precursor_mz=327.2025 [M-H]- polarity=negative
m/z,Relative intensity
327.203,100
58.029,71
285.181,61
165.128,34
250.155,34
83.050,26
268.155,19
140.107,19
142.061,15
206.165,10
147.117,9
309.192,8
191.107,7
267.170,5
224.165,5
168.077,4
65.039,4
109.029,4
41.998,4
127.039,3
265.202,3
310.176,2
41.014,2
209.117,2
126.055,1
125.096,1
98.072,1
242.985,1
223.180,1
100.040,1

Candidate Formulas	C10H29ClN8O2 (-1.3 ppm), C13H30F2N4OS (-3.2 ppm), C15H28N4O4 (-3.9 ppm), C18H30ClFN2 (+4.9 ppm); 10 CHNOPSFCl formulas within 5 ppm
Formula	C15H28N4O4
Precursor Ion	C15H27N4O4-
Groups	carboxylic acid; amide; alcohol; guanidine
Smiles	CCC(CC)C(NC(C)=O)C1C(N=C(N)N)CC(C(=O)O)C1O
Name	Peramivir
Instrument	Orbitrap ID-X
Collision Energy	NCE 20
